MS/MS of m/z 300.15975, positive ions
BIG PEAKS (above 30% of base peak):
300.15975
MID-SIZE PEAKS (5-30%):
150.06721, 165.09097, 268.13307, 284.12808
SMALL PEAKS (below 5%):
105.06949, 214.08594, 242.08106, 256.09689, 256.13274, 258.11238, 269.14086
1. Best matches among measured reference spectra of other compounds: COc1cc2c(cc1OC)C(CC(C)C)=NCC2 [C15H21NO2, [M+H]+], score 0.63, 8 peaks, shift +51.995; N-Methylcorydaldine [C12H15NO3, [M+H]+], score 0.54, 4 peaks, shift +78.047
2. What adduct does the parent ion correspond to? [M+H-H2O]+
3. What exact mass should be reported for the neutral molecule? 317.1627
4. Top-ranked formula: C18H23NO4
5. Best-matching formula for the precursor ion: C18H22NO3+
6. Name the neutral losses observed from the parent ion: CH4O (methanol) to 268.13307
7. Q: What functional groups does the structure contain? lactam, alcohol, methoxy, benzene ring
8. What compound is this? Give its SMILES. COc1ccc(CCN2C(=O)C3=C(CCCC3)C2O)cc1OC
9. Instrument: Orbitrap ID-X
10. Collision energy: merged NCE 20/60
